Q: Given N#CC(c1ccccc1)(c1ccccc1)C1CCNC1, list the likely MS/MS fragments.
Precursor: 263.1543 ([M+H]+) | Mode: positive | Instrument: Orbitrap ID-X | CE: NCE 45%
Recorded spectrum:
<mz>68.049 70.065 71.073 91.054 107.085 129.069 158.096 165.069 167.085 192.081 194.096 229.101 246.128 263.154</mz>
<relInt>3 36 100 15 6 7 2 4 17 6 5 3 4 11</relInt>
